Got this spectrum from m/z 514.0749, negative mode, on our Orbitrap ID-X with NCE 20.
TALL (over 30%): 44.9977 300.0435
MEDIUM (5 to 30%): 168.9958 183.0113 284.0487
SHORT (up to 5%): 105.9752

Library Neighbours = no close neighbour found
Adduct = [M+HCOO]-
Candidate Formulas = C22H19N3O5S2 (+0.2 ppm), C18H15F3N5O5P (+0.9 ppm), C16H22Cl2FN5O4S (+2.9 ppm), C16H12F4N9O2P (-4.4 ppm), C13H18F2N7O6PS (+4.7 ppm); 189 CHNOPSFCl formulas within 5 ppm
Formula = C22H19N3O5S2
Class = Organoheterocyclic compounds / Benzimidazoles
Smiles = COc1cc2ncn(-c3cc(OCc4ccccc4S(C)(=O)=O)c(C#N)s3)c2cc1OC
